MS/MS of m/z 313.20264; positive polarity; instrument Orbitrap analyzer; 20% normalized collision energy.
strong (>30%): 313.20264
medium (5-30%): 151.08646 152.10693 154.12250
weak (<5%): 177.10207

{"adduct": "[M+NH4]+", "neutral_mass": "295.1685", "precursor_ion": "C18H25N4O+", "fragments": "177.10207 C10H13N2O+, 151.08646 C8H11N2O+", "formula": "C18H21N3O", "rdbe": "10", "groups": "amide; aniline nitrogen; benzene ring", "smiles": "N1(C2CC2)CCN(C(=O)c2cc[nH]c2CC)c2ccccc21"}
